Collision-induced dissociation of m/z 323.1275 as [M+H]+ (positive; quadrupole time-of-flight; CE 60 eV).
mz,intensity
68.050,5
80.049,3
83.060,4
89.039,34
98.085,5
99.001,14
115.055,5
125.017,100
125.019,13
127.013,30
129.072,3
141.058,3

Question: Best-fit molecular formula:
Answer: C15H19ClN4O2
Question: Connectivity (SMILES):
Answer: Cn1cc(CN(CCCC(=O)O)Cc2cccc(Cl)c2)nn1
Question: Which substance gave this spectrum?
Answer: 4-{[(3-chlorophenyl)methyl][(1-methyl-1H-1,2,3-triazol-4-yl)methyl]amino}butanoic acid
